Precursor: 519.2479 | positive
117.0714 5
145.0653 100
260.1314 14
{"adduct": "[2M+H]+", "formula": "C15H17NO3", "fragments": "145.0653 C10H9O+; 117.0714 C9H9+", "smiles": "C1CC(C(=O)O)CN1C(=O)c1ccc2c(c1)CCC2", "instrument": "Bruker timsTOF Pro 2", "collision_energy": "60 eV", "ccs": "227.6"}
